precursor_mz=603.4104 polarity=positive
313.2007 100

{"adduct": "[2M+Na]+", "formula": "C16H26N4O", "fragments": "313.2007 C16H26N4NaO+", "instrument": "Bruker timsTOF Pro 2", "collision_energy": "stepped 20/40/60 eV", "ccs": "245.1"}
